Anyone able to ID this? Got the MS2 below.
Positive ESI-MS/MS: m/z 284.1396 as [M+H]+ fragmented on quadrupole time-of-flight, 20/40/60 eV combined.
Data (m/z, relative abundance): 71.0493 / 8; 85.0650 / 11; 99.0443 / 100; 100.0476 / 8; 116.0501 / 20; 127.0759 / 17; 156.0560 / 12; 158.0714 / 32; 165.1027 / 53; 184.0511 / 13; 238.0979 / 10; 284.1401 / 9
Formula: C16H17N3O2
Smiles: [nH]1ccc2cc(-c3noc(C4CC(OCC)C4)n3)ccc12
